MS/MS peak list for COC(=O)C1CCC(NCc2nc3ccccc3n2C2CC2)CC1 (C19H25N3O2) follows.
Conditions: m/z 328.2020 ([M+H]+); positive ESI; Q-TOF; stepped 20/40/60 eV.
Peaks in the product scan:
**Mid, 5-30%** 81.070, 119.061, 131.061, 143.061, 169.076, 328.203
**High, 30-100%** 156.069, 159.092, 171.092, 296.177, 310.192
